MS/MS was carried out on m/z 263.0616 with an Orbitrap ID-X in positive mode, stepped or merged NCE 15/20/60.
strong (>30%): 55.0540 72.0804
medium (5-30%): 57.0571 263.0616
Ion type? [M+H]+
Which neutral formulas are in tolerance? C10H15ClN2O2S (+0.2 ppm), C6H5F3N8O (+1.8 ppm), C8H17ClFO4P (+2.4 ppm); 18 CHNOPSFCl formulas within 5 ppm
Determine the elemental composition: C10H15ClN2O2S
Q: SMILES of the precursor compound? CC(C)(CN)NS(=O)(=O)c1ccccc1Cl
